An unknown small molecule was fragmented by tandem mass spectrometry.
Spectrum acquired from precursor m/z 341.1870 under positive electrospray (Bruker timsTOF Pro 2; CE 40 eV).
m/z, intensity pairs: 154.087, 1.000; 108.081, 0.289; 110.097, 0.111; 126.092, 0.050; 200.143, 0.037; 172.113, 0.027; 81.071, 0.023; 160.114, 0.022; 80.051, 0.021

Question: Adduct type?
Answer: [M+H]+
Question: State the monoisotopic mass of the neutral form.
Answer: 340.1787
Question: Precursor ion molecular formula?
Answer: C20H25N2O3+
Question: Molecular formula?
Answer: C20H24N2O3
Question: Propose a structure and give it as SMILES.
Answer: O=C(O)C1CCC(C(=O)N2CC3(CCC3)c3ccccc32)N1C1CC1
Question: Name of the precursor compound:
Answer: 1-cyclopropyl-5-({1',2'-dihydrospiro[cyclobutane-1,3'-indol]-1'-yl}carbonyl)pyrrolidine-2-carboxylic acid
